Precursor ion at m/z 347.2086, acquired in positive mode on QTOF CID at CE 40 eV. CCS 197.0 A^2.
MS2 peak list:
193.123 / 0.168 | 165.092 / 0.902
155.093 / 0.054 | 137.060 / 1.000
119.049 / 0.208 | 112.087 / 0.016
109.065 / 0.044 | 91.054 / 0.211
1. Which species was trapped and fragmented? [M+H]+
2. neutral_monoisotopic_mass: 346.2005
3. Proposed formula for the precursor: C18H27N4O3+
4. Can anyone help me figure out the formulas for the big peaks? 165.092 C10H13O2+, 137.060 C8H9O2+, 91.054 C7H7+
5. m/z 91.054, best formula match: C7H7+
6. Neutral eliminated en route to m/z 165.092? C8H14N4O
7. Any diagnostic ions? 91.054 = benzyl/tropylium
8. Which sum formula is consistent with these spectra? C18H26N4O3
9. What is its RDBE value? 8
10. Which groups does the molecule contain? amide, benzene ring, pyrazole
11. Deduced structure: O(CC)c1ccc(C(C)NC(=O)c2c(C)nn(C)c2N)cc1OCC
